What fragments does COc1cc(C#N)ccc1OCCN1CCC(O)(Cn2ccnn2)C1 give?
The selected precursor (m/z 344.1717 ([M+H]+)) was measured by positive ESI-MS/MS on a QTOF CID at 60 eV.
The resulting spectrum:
Intense (> 30 %): m/z 80.050 [C5H6N+] 82.065 [C5H8N+] 96.081 [C6H10N+] 108.081 [C7H10N+] 110.097 [C7H12N+]
Moderate (5–30 %): m/z 68.050 [C4H6N+] 86.060 [C4H8NO+] 94.065 [C6H8N+] 98.060 [C5H8NO+] 112.076 [C6H10NO+] 146.023 [C8H4NO2+] 148.039 [C8H6NO2+]
Collision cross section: 183.1
